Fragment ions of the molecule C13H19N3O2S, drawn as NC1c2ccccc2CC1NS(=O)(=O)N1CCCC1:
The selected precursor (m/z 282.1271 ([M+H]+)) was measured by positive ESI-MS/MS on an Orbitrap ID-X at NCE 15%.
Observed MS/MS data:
70.065 6 C4H8N+
72.081 10 C4H10N+
130.065 100 C9H8N+
132.081 3 C9H10N+
134.027 4 C4H8NO2S+
201.139 49
265.101 58 C13H17N2O2S+
282.128 4 C13H20N3O2S+
